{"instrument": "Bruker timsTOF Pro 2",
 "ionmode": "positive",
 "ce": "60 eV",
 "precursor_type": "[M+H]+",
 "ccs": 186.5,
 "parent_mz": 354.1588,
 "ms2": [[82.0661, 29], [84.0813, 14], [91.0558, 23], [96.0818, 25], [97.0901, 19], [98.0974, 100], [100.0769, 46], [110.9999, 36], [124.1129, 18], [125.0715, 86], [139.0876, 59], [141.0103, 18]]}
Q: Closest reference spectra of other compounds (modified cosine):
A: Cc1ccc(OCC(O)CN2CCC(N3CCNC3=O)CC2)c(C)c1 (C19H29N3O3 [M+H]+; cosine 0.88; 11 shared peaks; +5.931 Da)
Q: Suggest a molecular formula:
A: C17H24ClN3O3
Q: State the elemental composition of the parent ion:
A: C17H25ClN3O3+
Q: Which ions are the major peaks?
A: 139.0876 C7H11N2O+, 125.0715 C6H9N2O+, 98.0974 C6H12N+
Q: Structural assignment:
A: O=C1NCCN1C1CCN(CC(O)COc2ccc(Cl)cc2)CC1
Q: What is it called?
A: 1-{1-[3-(4-chlorophenoxy)-2-hydroxypropyl]piperidin-4-yl}imidazolidin-2-one
